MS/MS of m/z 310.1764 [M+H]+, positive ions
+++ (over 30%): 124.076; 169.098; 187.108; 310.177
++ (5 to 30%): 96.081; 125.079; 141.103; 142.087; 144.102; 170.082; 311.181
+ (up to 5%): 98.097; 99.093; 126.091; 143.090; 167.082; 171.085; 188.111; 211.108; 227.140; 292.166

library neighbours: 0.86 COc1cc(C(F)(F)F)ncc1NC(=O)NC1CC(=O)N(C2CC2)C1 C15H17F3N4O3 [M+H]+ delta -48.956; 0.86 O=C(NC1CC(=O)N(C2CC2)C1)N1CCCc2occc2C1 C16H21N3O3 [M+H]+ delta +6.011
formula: C15H23N3O4
fragments: 187.108 C8H15N2O3+, 170.082 C8H12NO3+, 169.098 C8H13N2O2+, 141.103 C7H13N2O+, 124.076 C7H10NO+
smiles: CC1CC(C(=O)O)CN(C(=O)NC2CC(=O)N(C3CC3)C2)C1
name: 1-[(1-cyclopropyl-5-oxopyrrolidin-3-yl)carbamoyl]-5-methylpiperidine-3-carboxylic acid
instrument: Bruker timsTOF Pro 2
collision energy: 20 eV
ccs: 171.6
